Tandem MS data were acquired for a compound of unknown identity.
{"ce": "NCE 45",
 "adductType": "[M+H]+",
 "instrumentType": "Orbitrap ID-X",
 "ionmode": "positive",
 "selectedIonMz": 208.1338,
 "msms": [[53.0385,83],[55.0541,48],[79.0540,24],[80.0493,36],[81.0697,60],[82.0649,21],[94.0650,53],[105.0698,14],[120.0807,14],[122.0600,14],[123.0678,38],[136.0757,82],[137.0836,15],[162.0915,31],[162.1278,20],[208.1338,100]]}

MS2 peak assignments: 136.0757 C8H10NO+, 94.0650 C6H8N+, 81.0697 C6H9+, 55.0541 C4H7+, 53.0385 C4H5+
Any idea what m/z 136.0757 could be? C8H10NO+
Candidate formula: C12H17NO2
Based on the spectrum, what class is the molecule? Hydropyridines
Which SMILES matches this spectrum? Cc1cc(C2CCCCC2)n(O)c(=O)c1
Structure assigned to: Ciclopirox
